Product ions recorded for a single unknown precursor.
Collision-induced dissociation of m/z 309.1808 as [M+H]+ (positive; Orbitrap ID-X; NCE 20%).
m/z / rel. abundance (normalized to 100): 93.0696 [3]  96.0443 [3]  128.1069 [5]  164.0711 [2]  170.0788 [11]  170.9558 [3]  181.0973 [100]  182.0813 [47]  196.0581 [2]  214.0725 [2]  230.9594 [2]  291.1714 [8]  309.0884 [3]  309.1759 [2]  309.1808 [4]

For [M+H]+ the neutral molecule weighs 309.1808 - 1.0073 = 308.1735.
Only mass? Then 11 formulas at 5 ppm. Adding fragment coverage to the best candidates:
C16H24N2O4 -0.3 ppm, 89%
C14H26F2N2OS +0.4 ppm, 35%
C9H24N8O2S -2.5 ppm, 35%
Preferred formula C16H24N2O4 -- -0.3 ppm, RDBE 6, strongest fragment support.
How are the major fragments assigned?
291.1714 C16H23N2O3+, loss of water (H2O)
181.0973 C9H13N2O2+, loss of C7H12O2
128.1069 C7H14NO+, loss of C9H11NO3
96.0443 C5H6NO+, loss of C11H19NO3
Substructure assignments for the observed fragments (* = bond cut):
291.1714 *CCC1(NC(=O)c2cc(C)c(CC)[nH]c2=O)CCOCC1
181.0973 *NC(=O)c1cc(C)c(CC)[nH]c1=O
128.1069 *CCC1(N*)CCOCC1
96.0443 *NC1(*)CCOCC1
Output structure CCc1[nH]c(=O)c(C(=O)NC2(CCO)CCOCC2)cc1C, formula C16H24N2O4.
